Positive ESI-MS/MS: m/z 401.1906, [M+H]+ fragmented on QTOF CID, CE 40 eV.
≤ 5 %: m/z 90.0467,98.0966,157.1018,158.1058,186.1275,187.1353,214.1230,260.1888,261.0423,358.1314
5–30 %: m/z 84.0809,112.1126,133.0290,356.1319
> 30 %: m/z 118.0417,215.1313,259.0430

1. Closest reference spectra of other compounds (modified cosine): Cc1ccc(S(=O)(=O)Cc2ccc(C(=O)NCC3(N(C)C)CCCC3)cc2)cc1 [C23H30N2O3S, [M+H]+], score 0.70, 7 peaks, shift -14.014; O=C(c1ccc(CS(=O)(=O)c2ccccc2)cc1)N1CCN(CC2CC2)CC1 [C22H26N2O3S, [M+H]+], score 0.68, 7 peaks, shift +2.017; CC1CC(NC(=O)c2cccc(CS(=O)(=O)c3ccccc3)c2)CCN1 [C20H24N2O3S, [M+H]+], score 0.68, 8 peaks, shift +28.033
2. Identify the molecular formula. C22H28N2O3S
3. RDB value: 10
4. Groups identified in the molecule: amide, sulfone, tertiary amine, benzene ring
5. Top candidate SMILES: CN(CC1(N(C)C)CCC1)C(=O)c1ccc(CS(=O)(=O)c2ccccc2)cc1
